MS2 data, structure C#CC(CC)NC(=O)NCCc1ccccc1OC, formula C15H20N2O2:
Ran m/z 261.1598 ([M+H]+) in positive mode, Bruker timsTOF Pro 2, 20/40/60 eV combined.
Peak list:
- 135.082 | 100
- 105.071 | 28
- 103.055 | 13
- 77.039 | 13
- 79.055 | 10
- 152.108 | 9
- 120.058 | 5
- 91.055 | 3
CCS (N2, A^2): 159.7
